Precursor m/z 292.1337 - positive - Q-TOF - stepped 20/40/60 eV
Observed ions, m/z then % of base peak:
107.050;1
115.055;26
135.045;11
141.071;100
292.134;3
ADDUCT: [M+H]+
FORMULA: C19H17NO2
NAME: 3-hydroxy-4-methyl-N-[(naphthalen-2-yl)methyl]benzamide
SMILES: Cc1ccc(C(=O)NCc2ccc3ccccc3c2)cc1O
